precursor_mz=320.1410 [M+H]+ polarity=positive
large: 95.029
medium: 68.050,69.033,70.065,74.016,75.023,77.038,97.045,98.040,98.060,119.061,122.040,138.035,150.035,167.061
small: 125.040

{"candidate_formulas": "C9H18FN9OS (-0.6 ppm), C16H18FN3O3 (+1.6 ppm), C13H25ClF3NS (-3.5 ppm), C15H23ClFNO3 (-4.2 ppm); 44 CHNOPSFCl formulas within 10 ppm", "formula": "C16H18FN3O3", "fragments": "98.060 C5H8NO+; 97.045 C6H6F+; 95.029 C6H4F+; 77.038 C6H5+; 75.023 C6H3+; 70.065 C4H8N+; 69.033 C4H5O+; 68.050 C4H6N+", "diagnostic_ions": "77.038 = phenyl; 70.065 = pyrrolinium (proline/pyrrolidine immonium)", "rdbe": "9", "name": "1-(3-{3-[(3-fluorophenoxy)methyl]-1,2,4-oxadiazol-5-yl}pyrrolidin-1-yl)propan-1-one", "smiles": "CCC(=O)N1CCC(c2nc(COc3cccc(F)c3)no2)C1", "instrument": "Bruker timsTOF Pro 2", "collision_energy": "60 eV", "ccs": "164.6"}
